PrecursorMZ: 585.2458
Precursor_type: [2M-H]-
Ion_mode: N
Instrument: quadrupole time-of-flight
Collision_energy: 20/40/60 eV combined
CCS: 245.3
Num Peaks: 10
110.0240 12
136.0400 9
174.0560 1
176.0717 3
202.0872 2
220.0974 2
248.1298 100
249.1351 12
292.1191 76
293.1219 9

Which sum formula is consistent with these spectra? C15H19NO5
What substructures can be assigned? carboxylic acid, amide, furan
Structure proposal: CCOC1CC(NC(=O)c2ccc(C(=O)O)o2)C12CCC2
